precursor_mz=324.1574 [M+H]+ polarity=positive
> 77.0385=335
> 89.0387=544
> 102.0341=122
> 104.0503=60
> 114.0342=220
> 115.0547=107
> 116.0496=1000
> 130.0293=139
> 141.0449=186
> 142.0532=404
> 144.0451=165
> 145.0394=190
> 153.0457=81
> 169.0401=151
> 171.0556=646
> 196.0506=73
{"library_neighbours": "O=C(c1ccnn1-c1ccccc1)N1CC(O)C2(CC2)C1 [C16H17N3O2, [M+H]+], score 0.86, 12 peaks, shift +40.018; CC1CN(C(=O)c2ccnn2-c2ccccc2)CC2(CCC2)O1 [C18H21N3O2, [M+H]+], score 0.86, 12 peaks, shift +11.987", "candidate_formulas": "C16H17N7O (+2.1 ppm), C15H30ClNS2 (-2.2 ppm), C15H21N3O5 (+6.2 ppm); 36 CHNOPSFCl formulas within 10 ppm", "formula": "C16H17N7O", "fragments": "171.0556 C10H7N2O+, 145.0394 C8H5N2O+, 142.0532 C9H6N2+, 141.0449 C9H5N2+, 77.0385 C6H5+", "smiles": "c1ccc(-n2nccc2C(=O)N2CCCC(c3nnn[nH]3)C2)cc1", "instrument": "Bruker timsTOF Pro 2", "collision_energy": "60 eV", "ccs": "171.7"}
